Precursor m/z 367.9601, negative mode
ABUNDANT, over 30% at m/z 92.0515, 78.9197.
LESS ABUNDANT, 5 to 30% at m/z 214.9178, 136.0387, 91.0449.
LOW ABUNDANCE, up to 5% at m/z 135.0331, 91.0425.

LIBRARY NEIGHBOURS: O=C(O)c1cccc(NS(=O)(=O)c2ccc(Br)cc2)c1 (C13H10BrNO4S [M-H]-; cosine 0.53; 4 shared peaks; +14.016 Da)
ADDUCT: [M-H]-
NEUTRAL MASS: 368.9670
FORMULA: C14H12BrNO4S
SMILES: Cc1ccc(Br)cc1S(=O)(=O)Nc1ccc(C(=O)O)cc1
INSTRUMENT: Bruker timsTOF Pro 2
COLLISION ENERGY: 60 eV
CCS: 171.6
